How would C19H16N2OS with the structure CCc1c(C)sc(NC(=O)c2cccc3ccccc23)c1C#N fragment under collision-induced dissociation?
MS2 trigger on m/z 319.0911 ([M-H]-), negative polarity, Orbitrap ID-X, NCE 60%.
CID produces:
(149.0170, 100%) C7H5N2S-
(65.0139, 77%)
(164.0405, 56%) C8H8N2S-
(319.0901, 14%) C19H15N2OS-
(115.0295, 13%)
(41.9980, 8%) CNO-
(163.0327, 7%) C8H7N2S-
(57.9751, 4%)
